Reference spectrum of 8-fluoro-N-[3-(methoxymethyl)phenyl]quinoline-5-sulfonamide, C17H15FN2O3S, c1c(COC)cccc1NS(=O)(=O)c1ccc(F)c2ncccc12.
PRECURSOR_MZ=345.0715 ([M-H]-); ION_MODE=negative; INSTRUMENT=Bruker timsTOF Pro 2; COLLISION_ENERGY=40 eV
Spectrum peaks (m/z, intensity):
106.0664(7)
135.0694(58)
136.0773(100)
146.0415(20)
162.0370(26)
247.0678(7)
248.0757(45)
249.0835(72)
250.0904(36)
279.0939(22)
281.1098(68)
345.0742(67)
Ion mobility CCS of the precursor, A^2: 175.3
